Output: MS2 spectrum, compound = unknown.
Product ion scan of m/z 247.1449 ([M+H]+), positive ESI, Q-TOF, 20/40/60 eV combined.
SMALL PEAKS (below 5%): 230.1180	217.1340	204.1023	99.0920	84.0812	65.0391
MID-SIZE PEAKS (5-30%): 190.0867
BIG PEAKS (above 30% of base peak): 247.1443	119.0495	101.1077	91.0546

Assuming [M+H]+, subtracting the adduct gives 247.1449 - 1.0073 = 246.1376 Da for the neutral.
10 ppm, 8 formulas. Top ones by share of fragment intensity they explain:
C7H18N8S +0.4 ppm, 63%
C14H18N2O2 +3.2 ppm, 100%
C9H19ClN6 +6.7 ppm, 48%
C7H15FN8O +9.5 ppm, 90%
Most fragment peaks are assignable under C14H18N2O2, so it is kept (+3.2 ppm, RDBE 7).
Breaking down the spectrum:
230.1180 C14H16NO2+, loss of ammonia (H3N)
204.1023 C12H14NO2+, loss of C2H5N
190.0867 C11H12NO2+, loss of C3H7N
119.0495 C8H7O+, loss of C6H12N2O
101.1077 C5H13N2+, loss of C9H6O2
91.0546 C7H7+, loss of C7H12N2O2; benzyl/tropylium
The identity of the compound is CC1CNCCN1C(=O)C1COc2ccccc21, formula C14H18N2O2.
